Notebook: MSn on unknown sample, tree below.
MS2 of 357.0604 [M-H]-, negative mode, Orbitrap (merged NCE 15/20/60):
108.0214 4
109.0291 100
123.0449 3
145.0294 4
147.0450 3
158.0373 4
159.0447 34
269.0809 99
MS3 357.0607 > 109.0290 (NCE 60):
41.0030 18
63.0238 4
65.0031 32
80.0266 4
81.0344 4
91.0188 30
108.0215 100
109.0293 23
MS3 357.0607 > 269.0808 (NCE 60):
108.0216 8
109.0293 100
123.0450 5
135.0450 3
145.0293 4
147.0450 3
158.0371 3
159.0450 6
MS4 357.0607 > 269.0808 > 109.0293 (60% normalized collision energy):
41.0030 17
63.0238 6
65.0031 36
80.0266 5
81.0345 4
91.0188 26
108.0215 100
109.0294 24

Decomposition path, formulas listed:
C18H13O8- -(C12H8O6)-> C6H5O2-
C18H13O8- -(C2O4)-> C16H13O4- -(C10H8O2)-> C6H5O2-
formula: C18H14O8
class: Phenylpropanoids and polyketides / Stilbenes
smiles: O=C(O)C=Cc1ccc(O)c(O)c1C(=Cc1ccc(O)c(O)c1)C(=O)O
